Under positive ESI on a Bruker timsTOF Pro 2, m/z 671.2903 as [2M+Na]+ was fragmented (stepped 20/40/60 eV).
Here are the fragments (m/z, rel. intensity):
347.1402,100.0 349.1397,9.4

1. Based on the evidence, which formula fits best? C16H24N2O3S
2. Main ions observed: 347.1402 C16H24N2NaO3S+
